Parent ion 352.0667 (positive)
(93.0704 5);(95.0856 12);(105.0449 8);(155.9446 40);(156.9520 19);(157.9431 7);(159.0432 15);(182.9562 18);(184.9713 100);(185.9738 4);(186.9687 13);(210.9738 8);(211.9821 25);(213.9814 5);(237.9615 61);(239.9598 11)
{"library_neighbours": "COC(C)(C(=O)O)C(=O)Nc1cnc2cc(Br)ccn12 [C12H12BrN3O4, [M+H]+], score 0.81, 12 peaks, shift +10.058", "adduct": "[M+H]+", "neutral_mass": "351.0582", "formula": "C15H18BrN3O2", "fragments": "237.9615 C8H5BrN3O+, 211.9821 C7H7BrN3+, 95.0856 C7H11+, 93.0704 C7H9+", "smiles": "CCC1CC(C(=O)Nc2cnc3c(Br)cccn23)CCO1", "name": "N-{8-bromoimidazo[1,2-a]pyridin-3-yl}-2-ethyloxane-4-carboxamide", "instrument": "Bruker timsTOF Pro 2", "collision_energy": "60 eV", "ccs": "175.1"}
